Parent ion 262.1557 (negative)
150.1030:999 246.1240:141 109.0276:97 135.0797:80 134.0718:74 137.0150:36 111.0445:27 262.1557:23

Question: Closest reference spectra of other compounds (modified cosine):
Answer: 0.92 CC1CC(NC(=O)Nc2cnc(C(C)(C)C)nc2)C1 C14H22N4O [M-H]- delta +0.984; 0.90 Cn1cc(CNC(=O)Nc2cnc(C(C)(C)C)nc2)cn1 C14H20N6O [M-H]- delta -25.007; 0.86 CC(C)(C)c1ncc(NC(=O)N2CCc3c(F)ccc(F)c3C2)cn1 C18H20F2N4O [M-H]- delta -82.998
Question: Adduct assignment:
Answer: [M-H]-
Question: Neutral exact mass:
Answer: 263.1634
Question: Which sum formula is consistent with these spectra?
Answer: C14H21N3O2
Question: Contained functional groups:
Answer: amide; pyrimidine
Question: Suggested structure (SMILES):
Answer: CC(C)(C)c1ncc(NC(=O)C2CCOCC2)cn1
Question: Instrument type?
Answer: Orbitrap ID-X
Question: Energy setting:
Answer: 60% (normalized)
